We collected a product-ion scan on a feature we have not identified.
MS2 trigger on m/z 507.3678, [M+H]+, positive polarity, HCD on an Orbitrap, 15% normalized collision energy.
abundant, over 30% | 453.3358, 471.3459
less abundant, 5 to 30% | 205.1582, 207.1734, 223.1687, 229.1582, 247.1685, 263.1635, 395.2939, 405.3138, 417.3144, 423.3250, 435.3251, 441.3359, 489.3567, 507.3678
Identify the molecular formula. C30H50O6
To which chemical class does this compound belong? Prenol lipids
Propose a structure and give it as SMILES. CC1(C)CC2C3=CCC4C5(C)CCC(O)C(C)(CO)C5CCC4(C)C3(C)CC(O)C2(CO)C(O)C1O
